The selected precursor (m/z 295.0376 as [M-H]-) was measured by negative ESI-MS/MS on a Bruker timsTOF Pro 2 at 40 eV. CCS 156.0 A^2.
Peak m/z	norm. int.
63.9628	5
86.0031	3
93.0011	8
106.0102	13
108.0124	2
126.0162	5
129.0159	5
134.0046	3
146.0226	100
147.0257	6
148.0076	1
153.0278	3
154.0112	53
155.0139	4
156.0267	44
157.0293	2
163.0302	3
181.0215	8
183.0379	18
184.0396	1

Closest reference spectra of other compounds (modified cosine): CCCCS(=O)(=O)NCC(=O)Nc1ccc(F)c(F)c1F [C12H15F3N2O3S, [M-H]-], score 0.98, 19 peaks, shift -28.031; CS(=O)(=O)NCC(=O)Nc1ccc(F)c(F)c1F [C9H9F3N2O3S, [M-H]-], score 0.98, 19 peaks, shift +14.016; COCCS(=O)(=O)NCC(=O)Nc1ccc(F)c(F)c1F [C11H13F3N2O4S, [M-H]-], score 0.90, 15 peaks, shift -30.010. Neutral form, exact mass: 296.0442. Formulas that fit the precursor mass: C12H15ClF2O2S (-0.2 ppm), C10H11F3N2O3S (+2.1 ppm), C11H4F4N6 (+5.1 ppm), C12H12ClF3O3 (+7.3 ppm), C18H10F2S (-7.6 ppm); 68 CHNOPSFCl formulas within 10 ppm. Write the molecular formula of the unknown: C10H11F3N2O3S. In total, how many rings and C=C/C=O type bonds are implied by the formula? 5. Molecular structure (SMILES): CCS(=O)(=O)NCC(=O)Nc1ccc(F)c(F)c1F.
